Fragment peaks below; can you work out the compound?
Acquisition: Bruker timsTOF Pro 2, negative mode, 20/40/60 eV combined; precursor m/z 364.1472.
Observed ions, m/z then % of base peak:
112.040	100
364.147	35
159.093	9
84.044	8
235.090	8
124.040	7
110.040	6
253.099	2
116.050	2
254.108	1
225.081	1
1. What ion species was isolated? [M-H]-
2. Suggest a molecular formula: C21H20FN3O2
3. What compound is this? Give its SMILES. CN(Cc1cc2ccccc2[nH]1)C(=O)C1CC(=O)N(c2ccc(F)cc2)C1
4. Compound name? 1-(4-fluorophenyl)-N-[(1H-indol-2-yl)methyl]-N-methyl-5-oxopyrrolidine-3-carboxamide
